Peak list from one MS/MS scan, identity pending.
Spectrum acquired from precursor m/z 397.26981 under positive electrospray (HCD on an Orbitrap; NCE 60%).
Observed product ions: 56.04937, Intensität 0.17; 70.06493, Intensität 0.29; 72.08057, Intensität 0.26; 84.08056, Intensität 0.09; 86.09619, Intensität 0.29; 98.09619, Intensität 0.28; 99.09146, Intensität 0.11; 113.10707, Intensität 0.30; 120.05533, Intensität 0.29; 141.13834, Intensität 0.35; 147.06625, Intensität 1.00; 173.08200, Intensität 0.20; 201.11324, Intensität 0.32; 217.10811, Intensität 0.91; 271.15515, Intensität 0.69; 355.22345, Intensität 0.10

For [M+H]+ the neutral molecule weighs 397.26981 - 1.0073 = 396.2625.
Entry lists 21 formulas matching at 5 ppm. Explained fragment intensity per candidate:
C22H40N2S2 -1.9 ppm, 68%
C22H32N6O -3.1 ppm, 100%
C14H34ClFN10 -3.8 ppm, 68%
Result: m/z 147.06625 explained (C7H7N4+, C22H32N6O); not explained (C22H40N2S2).
Going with C22H32N6O here - most fragments fit it, -3.1 ppm off, RDBE 10.
Breaking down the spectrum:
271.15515 C15H19N4O+, loss of C7H14N2
217.10811 C11H13N4O+, loss of C11H20N2
201.11324 C11H13N4+, loss of C11H20N2O
147.06625 C7H7N4+, loss of C15H26N2O
141.13834 C8H17N2+, loss of C14H16N4O
120.05533 C6H6N3+, loss of C16H27N3O
113.10707 C6H13N2+, loss of C16H20N4O
86.09619 C5H12N+, loss of C17H21N5O
70.06493 C4H8N+, loss of C18H25N5O
Substructures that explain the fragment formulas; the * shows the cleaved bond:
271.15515 *CC#CCOC1CCN(c2ccc3nccn3n2)CC1
217.10811 *OC1CCN(c2ccc3nccn3n2)CC1
201.11324 *C1CCN(c2ccc3nccn3n2)CC1
141.13834 *CN1CCN(C(C)C)CC1
Confirmed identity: 1-{4-[(1-{imidazo[1,2-b]pyridazin-6-yl}piperidin-4-yl)oxy]but-2-yn-1-yl}-4-(propan-2-yl)piperazine, C22H32N6O, CC(C)N1CCN(CC#CCOC2CCN(c3ccc4nccn4n3)CC2)CC1
